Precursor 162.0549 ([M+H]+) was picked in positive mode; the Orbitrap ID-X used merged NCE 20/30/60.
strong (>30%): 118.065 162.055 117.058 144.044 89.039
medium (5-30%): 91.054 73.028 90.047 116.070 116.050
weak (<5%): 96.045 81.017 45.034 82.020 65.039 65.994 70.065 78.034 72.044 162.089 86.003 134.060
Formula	C9H7NO2
Fragments	144.044 C9H6NO+, 118.065 C8H8N+, 117.058 C8H7N+, 116.050 C8H6N+
Rdbe	7
Groups	carboxylic acid; pyridine
Name	Indolizine-1-carboxylic acid
Smiles	O=C(O)c1ccn2ccccc12
